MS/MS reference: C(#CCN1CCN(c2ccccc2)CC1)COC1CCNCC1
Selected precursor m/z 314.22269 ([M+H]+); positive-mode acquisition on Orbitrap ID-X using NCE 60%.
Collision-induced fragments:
42.03365 7
55.05395 36
56.04920 60
67.05389 9
70.06479 13
80.04909 5
82.06480 9
84.08042 71
91.05391 4
104.04917 6
108.08044 4
118.06484 6
120.08053 100
132.08066 11
152.10689 21
159.09164 4
160.09949 6
162.11508 11
175.12306 6
